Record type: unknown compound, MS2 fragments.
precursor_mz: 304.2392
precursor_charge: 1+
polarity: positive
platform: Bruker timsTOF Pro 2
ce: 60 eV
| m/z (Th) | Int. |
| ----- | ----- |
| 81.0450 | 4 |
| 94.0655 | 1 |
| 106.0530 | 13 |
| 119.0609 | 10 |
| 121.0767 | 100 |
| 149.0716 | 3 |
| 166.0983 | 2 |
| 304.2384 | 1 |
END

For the [M+H]+ case the neutral comes to 304.2392 - 1.0073 = 303.2319 Da.
Considering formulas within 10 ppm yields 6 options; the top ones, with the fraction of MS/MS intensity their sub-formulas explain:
C15H30FN3O2 -0.9 ppm, 0%
C16H34NO2P -2.6 ppm, 0%
C18H29N3O +2.8 ppm, 100%
C11H26FN9 +7.9 ppm, 14%
Assigning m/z 149.0716 as C8H9N2O+ works for C18H29N3O; the same peak has no subformula in C11H26FN9.
Formula C18H29N3O matches the most product ion signal (+2.8 ppm, 6 rings plus double bonds).
Here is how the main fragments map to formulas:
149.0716 C8H9N2O+, loss of C10H21N
121.0767 C7H9N2+, loss of C11H21NO
119.0609 C7H7N2+, loss of C11H23NO
106.0530 C6H6N2+, loss of C12H24NO
81.0450 C4H5N2+, loss of C14H25NO
Interpreted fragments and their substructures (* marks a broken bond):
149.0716 *C(=O)C1CCn2ccnc2C1
121.0767 *C1CCn2ccnc2C1
119.0609 *C1CCn2ccnc2C1
106.0530 *CCn1ccnc1C*
Identified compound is N-(2-cyclohexyl-2-methylpropyl)-5H,6H,7H,8H-imidazo[1,2-a]pyridine-7-carboxamide; C18H29N3O; CC(C)(CNC(=O)C1CCn2ccnc2C1)C1CCCCC1
